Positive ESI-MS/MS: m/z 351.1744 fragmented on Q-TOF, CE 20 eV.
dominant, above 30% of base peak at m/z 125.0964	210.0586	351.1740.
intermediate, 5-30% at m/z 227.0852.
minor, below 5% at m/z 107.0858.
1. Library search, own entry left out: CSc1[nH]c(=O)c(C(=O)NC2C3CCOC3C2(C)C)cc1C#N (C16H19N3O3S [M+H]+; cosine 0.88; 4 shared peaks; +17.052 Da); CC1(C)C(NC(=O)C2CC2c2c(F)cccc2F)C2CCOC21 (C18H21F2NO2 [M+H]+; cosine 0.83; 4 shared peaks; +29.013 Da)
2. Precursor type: [M+H]+
3. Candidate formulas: C8H22ClF3N10 (+0.5 ppm), C18H26N2O3S (+2.0 ppm), C16H31O4PS (-2.7 ppm); 53 CHNOPSFCl formulas within 10 ppm
4. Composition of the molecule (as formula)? C18H26N2O3S
5. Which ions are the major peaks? 227.0852 C10H15N2O2S+; 210.0586 C10H12NO2S+; 125.0964 C8H13O+
6. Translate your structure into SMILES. CC1(C)C(NCc2cccc(N3CCCS3(=O)=O)c2)C2CCOC21
